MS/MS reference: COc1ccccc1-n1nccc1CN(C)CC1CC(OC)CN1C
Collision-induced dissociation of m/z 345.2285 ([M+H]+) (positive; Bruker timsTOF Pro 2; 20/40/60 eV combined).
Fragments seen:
81.0580	2 [C5H7N+]
94.0658	3 [C6H8N+]
96.0815	12 [C6H10N+]
128.1076	100 [C7H14NO+]
187.0870	8 [C11H11N2O+]
345.2292	12 [C19H29N4O2+]
